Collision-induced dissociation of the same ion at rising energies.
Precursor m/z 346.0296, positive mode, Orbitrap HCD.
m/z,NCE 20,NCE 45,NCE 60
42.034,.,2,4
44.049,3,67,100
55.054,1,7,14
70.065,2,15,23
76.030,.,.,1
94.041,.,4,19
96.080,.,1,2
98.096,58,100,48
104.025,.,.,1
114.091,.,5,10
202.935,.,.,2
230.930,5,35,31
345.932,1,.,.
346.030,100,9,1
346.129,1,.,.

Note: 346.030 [C13H17INO2+] is the top peak at low CE, replaced by 44.049 [C2H6N+] once the energy is high.
How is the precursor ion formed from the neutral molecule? [M+H]+. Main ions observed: 230.930 C7H4IO+, 98.096 C6H12N+, 94.041 C6H6O+, 70.065 C4H8N+, 55.054 C4H7+, 44.049 C2H6N+. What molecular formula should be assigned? C13H16INO2. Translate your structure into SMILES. CN1CCC(OC(=O)c2ccccc2I)CC1.
